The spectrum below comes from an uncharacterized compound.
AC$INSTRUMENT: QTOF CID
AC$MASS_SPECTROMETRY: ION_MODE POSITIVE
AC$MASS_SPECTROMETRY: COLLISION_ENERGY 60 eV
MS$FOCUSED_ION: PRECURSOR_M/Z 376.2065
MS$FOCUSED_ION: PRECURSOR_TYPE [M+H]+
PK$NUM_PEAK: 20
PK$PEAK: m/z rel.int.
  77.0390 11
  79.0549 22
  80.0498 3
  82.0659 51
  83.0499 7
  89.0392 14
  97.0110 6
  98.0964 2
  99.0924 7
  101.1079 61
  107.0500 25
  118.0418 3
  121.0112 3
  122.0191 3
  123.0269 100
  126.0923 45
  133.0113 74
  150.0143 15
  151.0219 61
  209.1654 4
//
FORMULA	C20H29N3O2S
SMILES	C1CN(C)CCN1C(=O)CC1CCN(C(=O)C2CC2c2ccsc2)CC1
